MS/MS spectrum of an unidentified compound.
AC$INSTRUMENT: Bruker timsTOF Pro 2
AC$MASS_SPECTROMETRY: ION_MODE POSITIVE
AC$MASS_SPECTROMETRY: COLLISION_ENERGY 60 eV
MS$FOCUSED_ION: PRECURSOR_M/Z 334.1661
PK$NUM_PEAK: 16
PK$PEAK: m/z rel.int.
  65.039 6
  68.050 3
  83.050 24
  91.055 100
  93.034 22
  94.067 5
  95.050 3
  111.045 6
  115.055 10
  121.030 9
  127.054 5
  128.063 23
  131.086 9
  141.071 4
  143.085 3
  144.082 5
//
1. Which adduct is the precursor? [M+H]+
2. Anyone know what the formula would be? C18H23NO5
3. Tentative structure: OC1C=C(C(=O)N2CCC(CO)(c3ccccc3)C2)CC(O)C1O
4. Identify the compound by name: (1R,2S,3R)-5-[3-(hydroxymethyl)-3-phenylpyrrolidine-1-carbonyl]cyclohex-4-ene-1,2,3-triol
